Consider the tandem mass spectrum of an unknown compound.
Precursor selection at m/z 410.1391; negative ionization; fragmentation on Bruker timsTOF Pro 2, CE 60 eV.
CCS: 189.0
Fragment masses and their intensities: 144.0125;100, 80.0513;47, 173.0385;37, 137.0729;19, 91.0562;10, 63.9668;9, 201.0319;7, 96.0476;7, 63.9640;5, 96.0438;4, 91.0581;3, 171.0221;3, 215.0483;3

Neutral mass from [M+HCOO]-: 410.1391 - 44.9982 = 365.1409 Da.
My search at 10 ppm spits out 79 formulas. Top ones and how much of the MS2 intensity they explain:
C17H23N3O4S -0.1 ppm, 97%
C10H23N9O2S2 -2.0 ppm, 97%
C12H24ClN7O2S +2.3 ppm, 97%
C18H19N7S -3.7 ppm, 97%
Equal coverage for C17H23N3O4S and C18H19N7S in the MS/MS; the formula we report is C17H23N3O4S (-0.1 ppm, RDBE 8).
So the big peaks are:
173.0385 C6H9N2O2S-, loss of C12H15NO4
171.0221 C6H7N2O2S-, loss of C12H17NO4
144.0125 C5H6NO2S-, loss of C13H18N2O4
137.0729 C7H9N2O-, loss of C11H15NO5S
91.0562 C7H7-, loss of C11H17N3O6S
80.0513 C5H6N-, loss of C13H18N2O6S
63.9640 O2S-, loss of C18H24N3O4
Substructures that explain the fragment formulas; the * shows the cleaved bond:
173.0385 *c1cc(S(=O)(=O)N(*)C)cn1C
171.0221 *c1cc(S(=O)(=O)N(*)C)cn1C
144.0125 *c1cc(S(*)(=O)=O)cn1C
137.0729 *c1cc(C(=O)NC)n(C)c1
Taken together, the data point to CNC(=O)c1cc(S(=O)(=O)N(C)CC(O)Cc2ccccc2)cn1C (C17H23N3O4S).
